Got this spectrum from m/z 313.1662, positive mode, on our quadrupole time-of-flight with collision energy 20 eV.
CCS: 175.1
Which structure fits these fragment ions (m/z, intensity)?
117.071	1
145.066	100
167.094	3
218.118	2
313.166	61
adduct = [M+H]+
formula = C17H20N4O2
smiles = COC1CC(c2ncn[nH]2)N(C(=O)c2ccc3c(c2)CCC3)C1
